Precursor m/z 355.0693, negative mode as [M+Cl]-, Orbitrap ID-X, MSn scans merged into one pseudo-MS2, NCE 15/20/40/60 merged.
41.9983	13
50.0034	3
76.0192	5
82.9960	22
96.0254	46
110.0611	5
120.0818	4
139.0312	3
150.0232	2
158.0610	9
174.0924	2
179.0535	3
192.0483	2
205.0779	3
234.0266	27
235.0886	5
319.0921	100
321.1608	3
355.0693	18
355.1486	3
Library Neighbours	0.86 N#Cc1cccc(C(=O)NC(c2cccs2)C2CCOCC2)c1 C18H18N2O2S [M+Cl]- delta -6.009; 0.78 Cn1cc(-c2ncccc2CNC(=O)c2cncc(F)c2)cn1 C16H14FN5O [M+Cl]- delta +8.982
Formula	C16H17FN2O2S
Precursor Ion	C16H17ClFN2O2S-
Fragments	319.0921 C16H16FN2O2S-; 234.0266 C11H7FN2OS-; 96.0254 C5H3FN-; 82.9960 C4H3S-; 41.9983 CNO-
Diagnostic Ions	41.9983 = cyanate
Smiles	O=C(NC(c1cccs1)C1CCOCC1)c1cncc(F)c1
